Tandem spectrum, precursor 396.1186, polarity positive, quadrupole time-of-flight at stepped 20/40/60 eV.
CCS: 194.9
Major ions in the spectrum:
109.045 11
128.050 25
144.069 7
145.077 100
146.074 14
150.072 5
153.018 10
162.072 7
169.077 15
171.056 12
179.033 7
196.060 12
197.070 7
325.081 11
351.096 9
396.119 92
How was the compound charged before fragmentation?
[M+H]+
Exact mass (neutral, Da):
395.1104
Give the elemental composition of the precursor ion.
C21H19FN3O2S+
Which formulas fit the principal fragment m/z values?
351.096 C20H16FN2OS+, 197.070 C12H9N2O+, 196.060 C10H11FNS+, 179.033 C10H8FS+, 171.056 C10H7N2O+, 162.072 C10H9FN+, 153.018 C8H6FS+, 109.045 C7H6F+
Fragment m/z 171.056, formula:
C10H7N2O+
Losses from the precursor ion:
CH3NO (formamide (or NH3 + CO)) to 351.096
Do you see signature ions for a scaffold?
109.045 = fluorobenzyl
Based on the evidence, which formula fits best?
C21H18FN3O2S
Rings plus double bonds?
14
Functional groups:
amide; lactam; thioether; benzene ring; pyridine; aryl fluoride
What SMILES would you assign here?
O=C(Nc1ccc2ccccc2n1)C1CSC(Cc2ccccc2F)C(=O)N1
